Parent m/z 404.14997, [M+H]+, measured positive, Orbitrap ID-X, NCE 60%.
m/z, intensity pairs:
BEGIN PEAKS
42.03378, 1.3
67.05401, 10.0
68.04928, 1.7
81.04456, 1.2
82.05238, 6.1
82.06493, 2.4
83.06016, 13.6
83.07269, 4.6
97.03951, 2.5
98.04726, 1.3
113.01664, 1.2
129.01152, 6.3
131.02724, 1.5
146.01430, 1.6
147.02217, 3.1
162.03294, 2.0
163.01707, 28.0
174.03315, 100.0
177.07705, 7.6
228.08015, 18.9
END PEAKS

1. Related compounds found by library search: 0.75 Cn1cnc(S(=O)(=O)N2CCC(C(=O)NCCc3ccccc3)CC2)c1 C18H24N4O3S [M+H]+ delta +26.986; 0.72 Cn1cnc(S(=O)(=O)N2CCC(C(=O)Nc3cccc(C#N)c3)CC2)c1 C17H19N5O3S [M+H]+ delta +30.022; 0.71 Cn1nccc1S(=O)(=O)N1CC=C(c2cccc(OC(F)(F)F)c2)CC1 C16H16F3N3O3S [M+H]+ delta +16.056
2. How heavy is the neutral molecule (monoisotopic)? 403.1427
3. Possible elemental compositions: C17H26F5NS2 (0.0 ppm), C17H21N7O3S (+0.1 ppm), C12H24F3N7OS2 (-2.2 ppm), C14H19F6N5O2 (-4.0 ppm); 63 CHNOPSFCl formulas within 5 ppm
4. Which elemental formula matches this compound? C17H21N7O3S
5. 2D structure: Cn1cc(-c2cnc(OC3CCN(S(=O)(=O)c4nccn4C)CC3)nc2)cn1
